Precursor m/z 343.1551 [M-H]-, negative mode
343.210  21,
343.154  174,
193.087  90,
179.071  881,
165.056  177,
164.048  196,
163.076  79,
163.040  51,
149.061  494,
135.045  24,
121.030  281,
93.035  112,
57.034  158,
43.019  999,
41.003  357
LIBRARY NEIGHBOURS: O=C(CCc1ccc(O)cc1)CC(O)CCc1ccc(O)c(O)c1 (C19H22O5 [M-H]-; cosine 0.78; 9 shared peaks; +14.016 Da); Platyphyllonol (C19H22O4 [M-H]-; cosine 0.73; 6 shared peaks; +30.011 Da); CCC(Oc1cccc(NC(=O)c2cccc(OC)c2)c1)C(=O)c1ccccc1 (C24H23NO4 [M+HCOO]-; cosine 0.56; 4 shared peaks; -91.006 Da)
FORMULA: C20H24O5
INSTRUMENT: Orbitrap ID-X, MSn scans merged into one pseudo-MS2
COLLISION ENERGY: stepped or merged NCE 20/30/40/60
